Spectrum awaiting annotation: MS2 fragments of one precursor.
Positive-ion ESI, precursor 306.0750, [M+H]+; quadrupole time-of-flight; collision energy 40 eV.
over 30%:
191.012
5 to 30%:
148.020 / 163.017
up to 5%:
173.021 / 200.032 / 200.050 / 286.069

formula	C13H11F4NO3
name	1-[4-fluoro-2-(trifluoromethyl)benzoyl]pyrrolidine-3-carboxylic acid
smiles	O=C(O)C1CCN(C(=O)c2ccc(F)cc2C(F)(F)F)C1
